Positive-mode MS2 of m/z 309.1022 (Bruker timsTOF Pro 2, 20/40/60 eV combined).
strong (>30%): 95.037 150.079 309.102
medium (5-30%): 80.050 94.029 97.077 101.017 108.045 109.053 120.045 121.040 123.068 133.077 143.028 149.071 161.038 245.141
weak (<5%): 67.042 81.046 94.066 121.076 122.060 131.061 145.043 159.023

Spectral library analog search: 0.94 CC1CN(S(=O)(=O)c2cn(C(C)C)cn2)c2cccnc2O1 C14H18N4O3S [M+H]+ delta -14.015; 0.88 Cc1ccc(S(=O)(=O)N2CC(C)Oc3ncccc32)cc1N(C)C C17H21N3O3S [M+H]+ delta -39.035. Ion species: [M+H]+. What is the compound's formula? C13H16N4O3S. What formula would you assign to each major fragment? 150.079 C8H10N2O+, 149.071 C8H9N2O+, 143.028 C5H7N2OS+, 121.040 C6H5N2O+, 94.029 C5H4NO+. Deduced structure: Cc1nc(S(=O)(=O)N2CC(C)Oc3ncccc32)cn1C. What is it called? 1,2-dimethyl-4-({3-methyl-1H,2H,3H-pyrido[2,3-b][1,4]oxazin-1-yl}sulfonyl)-1H-imidazole.
